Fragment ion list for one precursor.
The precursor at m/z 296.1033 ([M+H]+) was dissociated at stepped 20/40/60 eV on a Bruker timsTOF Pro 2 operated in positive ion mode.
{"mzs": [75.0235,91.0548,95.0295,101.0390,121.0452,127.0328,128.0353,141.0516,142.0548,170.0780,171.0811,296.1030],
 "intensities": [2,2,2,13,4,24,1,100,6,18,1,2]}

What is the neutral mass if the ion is [M+H]+? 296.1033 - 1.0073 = 295.0960 Da.
35 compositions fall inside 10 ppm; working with C14H15F2N3S (+1.9 ppm; RDBE 8).
Annotated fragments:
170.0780 C9H10F2N+, loss of C5H6N2S
141.0516 C8H7F2+, loss of C6H9N3S
127.0328 C5H7N2S+, loss of C9H9F2N
121.0452 C8H6F+, loss of C6H10FN3S
101.0390 C8H5+, loss of C6H11F2N3S
What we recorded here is [(5-cyclopropyl-1,3,4-thiadiazol-2-yl)methyl][(2,6-difluoro-4-methylphenyl)methyl]amine, with formula C14H15F2N3S and SMILES Cc1cc(F)c(CNCc2nnc(C3CC3)s2)c(F)c1.
